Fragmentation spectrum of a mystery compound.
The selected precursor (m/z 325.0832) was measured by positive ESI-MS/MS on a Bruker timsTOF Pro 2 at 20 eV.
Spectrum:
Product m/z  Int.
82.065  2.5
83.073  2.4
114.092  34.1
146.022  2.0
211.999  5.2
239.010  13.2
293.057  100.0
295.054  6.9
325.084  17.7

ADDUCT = [M+H]+
FORMULA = C12H15F3N2O3S
SMILES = COCC1CCCN1S(=O)(=O)c1ccc(C(F)(F)F)nc1
